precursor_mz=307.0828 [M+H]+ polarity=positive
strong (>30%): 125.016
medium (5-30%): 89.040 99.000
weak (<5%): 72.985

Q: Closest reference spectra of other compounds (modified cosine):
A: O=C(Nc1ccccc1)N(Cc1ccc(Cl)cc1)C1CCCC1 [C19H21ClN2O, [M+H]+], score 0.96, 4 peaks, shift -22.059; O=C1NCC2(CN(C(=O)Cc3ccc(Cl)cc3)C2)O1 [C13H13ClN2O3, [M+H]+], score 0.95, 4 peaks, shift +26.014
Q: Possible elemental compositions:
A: C12H15FO8 (+1.4 ppm), C7H20FN4O2PS2 (+1.9 ppm), C13H14ClF3N2O (+2.8 ppm), C12H6N10O (+9.5 ppm); 65 CHNOPSFCl formulas within 10 ppm
Q: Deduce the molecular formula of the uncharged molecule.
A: C13H14ClF3N2O
Q: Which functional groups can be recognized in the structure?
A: amide, tertiary amine, benzene ring, pyrrolidine, trifluoromethyl, aryl chloride
Q: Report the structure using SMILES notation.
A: C1C(C(N)=O)C(C(F)(F)F)CN1Cc1cccc(Cl)c1
Q: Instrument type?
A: Bruker timsTOF Pro 2
Q: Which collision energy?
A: 60 eV
Q: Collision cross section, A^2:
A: 163.5
